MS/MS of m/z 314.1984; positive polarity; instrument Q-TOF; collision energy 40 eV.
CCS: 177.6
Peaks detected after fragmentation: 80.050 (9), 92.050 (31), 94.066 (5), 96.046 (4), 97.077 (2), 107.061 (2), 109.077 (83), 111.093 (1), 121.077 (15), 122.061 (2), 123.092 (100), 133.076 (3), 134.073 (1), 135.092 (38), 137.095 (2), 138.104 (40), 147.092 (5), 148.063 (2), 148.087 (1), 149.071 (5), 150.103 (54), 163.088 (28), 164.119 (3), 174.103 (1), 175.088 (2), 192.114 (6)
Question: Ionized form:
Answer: [M+H]+
Question: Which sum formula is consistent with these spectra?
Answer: C17H23N5O
Question: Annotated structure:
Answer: Cc1c(C2CNCC2C(=O)N(C)Cc2ccccn2)cnn1C
